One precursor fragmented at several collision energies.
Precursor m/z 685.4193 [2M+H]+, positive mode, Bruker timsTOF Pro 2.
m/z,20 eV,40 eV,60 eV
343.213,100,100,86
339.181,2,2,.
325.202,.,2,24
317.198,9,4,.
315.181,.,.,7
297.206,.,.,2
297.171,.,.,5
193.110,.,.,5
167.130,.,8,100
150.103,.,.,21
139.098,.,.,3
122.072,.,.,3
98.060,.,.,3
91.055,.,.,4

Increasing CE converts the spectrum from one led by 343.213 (C19H27N4O2+) to one led by 167.130 (C8H15N4+).
fragments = 343.213 C19H27N4O2+, 325.202 C19H25N4O+, 167.130 C8H15N4+, 150.103 C8H12N3+
formula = C19H26N4O2
smiles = Cn1c(CNC(=O)C(C)(O)CCc2ccccc2)nnc1C1CCC1
